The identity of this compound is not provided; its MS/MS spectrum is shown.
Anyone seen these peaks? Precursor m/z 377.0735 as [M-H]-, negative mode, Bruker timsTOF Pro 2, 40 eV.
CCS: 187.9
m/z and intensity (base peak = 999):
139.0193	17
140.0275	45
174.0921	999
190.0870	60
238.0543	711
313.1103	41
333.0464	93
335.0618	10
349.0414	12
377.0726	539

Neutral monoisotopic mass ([M-H]-): 377.0735 + 1.0073 = 378.0808 Da
Formula: C18H19ClN2O3S, +0.8 ppm, RDBE 10 (one of 167 candidates at 10 ppm).
Major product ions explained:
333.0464 C16H14ClN2O2S-, loss of C2H4O
238.0543 C11H12NO3S-, loss of C7H6ClN
174.0921 C11H12NO-, loss of C7H6ClNO2S
140.0275 C7H7ClN-, loss of C11H11NO3S
Record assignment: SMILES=O=C(C)N1CCCc2cc(S(=O)(=O)Nc3cc(Cl)ccc3C)ccc21; formula=C18H19ClN2O3S
